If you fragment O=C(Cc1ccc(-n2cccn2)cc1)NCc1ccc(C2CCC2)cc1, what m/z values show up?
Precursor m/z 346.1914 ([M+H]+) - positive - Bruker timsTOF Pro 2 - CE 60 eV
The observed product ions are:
91.0545 33 C7H7+
103.0544 3 C8H7+
104.0623 11 C8H8+
115.0547 37 C9H7+
117.0704 100 C9H9+
157.0768 8 C10H9N2+
CCS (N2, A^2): 197.7
